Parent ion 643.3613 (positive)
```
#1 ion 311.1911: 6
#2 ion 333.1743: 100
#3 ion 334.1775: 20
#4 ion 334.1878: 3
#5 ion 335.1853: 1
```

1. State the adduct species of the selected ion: [2M+Na]+
2. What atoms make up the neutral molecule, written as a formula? C17H24F2N2O
3. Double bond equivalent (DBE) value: 6
4. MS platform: Bruker timsTOF Pro 2
5. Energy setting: 20 eV
6. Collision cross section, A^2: 252.9
